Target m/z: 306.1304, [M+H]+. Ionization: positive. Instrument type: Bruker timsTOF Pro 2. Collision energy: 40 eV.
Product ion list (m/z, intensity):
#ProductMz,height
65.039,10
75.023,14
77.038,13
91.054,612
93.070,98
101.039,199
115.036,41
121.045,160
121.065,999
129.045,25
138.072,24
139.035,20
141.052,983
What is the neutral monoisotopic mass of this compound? 305.1227. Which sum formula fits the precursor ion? C17H18F2NO2+. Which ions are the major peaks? 141.052 C8H7F2+, 121.065 C8H9O+, 91.054 C7H7+. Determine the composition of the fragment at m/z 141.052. C8H7F2+. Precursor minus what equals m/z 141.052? C9H11NO2. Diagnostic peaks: 91.054 = benzyl/tropylium. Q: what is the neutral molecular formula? C17H17F2NO2. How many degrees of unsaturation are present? 9. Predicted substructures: amide; methoxy; benzene ring; aryl fluoride. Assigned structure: COc1ccccc1CC(=O)NC(C)c1ccc(F)c(F)c1.
